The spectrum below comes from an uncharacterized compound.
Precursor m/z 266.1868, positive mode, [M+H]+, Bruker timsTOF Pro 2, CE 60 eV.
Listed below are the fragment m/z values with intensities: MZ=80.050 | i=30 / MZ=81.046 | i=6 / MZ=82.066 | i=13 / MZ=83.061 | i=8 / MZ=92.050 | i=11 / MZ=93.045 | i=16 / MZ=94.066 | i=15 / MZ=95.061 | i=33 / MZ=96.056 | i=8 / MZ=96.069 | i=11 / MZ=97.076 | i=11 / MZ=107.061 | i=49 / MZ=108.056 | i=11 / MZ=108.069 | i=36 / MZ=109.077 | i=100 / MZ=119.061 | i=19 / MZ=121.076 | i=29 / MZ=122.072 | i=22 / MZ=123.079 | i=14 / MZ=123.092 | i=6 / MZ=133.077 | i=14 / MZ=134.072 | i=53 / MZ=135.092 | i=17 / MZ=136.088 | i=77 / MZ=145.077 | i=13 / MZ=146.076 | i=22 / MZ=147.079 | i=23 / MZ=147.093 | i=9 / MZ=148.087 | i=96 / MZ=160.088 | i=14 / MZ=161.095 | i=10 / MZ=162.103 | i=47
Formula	C14H23N3O2
Smiles	COCC1CN(c2nc(C)cnc2C)CC(C)(C)O1
